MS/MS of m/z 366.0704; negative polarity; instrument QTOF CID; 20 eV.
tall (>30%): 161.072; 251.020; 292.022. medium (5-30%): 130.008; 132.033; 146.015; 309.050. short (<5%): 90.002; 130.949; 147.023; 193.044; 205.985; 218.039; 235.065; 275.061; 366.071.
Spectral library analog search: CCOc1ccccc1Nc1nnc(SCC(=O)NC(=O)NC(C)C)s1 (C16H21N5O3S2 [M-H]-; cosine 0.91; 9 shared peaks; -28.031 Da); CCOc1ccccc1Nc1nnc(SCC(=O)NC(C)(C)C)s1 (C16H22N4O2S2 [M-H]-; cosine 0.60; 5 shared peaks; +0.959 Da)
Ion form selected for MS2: [M-H]-
Top-ranked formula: C14H17N5O3S2
Formula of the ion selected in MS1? C14H16N5O3S2-
From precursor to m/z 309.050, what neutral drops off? C2H3NO
Which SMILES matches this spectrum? s1c(Nc2ccccc2OCC)nnc1SCC(=O)NC(=O)NC
Structure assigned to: 1-[2-({5-[(2-ethoxyphenyl)amino]-1,3,4-thiadiazol-2-yl}sulfanyl)acetyl]-3-methylurea
